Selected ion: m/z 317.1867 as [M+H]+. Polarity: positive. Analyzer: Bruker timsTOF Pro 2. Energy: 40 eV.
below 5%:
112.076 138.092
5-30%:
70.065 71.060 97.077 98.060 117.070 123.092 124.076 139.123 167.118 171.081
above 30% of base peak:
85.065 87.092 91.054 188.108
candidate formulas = C11H24N8OS (+0.1 ppm), C9H26FN6O3P (+2.0 ppm), C18H24N2O3 (+2.3 ppm), C8H25FN8O2S (-3.5 ppm), C13H22F2N6O (-9.1 ppm); 24 CHNOPSFCl formulas within 10 ppm
formula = C18H24N2O3
fragments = 188.108 C12H14NO+; 167.118 C9H15N2O+; 91.054 C7H7+; 87.092 C4H11N2+; 85.065 C5H9O+
name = 1-[4-(1-methoxycyclobutanecarbonyl)piperazin-1-yl]-2-phenylethan-1-one
smiles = COC1(C(=O)N2CCN(C(=O)Cc3ccccc3)CC2)CCC1
